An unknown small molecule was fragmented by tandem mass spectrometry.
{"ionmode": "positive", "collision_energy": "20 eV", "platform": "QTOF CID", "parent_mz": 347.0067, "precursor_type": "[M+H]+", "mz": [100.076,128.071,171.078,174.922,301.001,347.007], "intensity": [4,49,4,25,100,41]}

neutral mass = 345.9987
formula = C12H15BrN2O3S
name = 1-({[(4-bromothiophen-2-yl)methyl]carbamoyl}methyl)pyrrolidine-2-carboxylic acid
smiles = O=C(O)C1CCCN1CC(=O)NCc1cc(Br)cs1
